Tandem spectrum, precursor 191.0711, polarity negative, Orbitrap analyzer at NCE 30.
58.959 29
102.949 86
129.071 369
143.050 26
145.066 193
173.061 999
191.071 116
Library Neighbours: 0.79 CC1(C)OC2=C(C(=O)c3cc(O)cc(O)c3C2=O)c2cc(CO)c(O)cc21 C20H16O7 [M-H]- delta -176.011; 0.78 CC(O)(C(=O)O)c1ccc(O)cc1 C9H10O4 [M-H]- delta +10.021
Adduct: [M-H]-
Neutral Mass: 192.0786
Formula: C11H12O3
Precursor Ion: C11H11O3-
Fragments: 173.061 C11H9O2-; 145.066 C10H9O-; 129.071 C10H9-
Neutral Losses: H2O (water) to 173.061, CH2O2 (formic acid (or H2O + CO)) to 145.066
Rdbe: 6
Smiles: O=C(O)C1(O)CCc2ccccc2C1
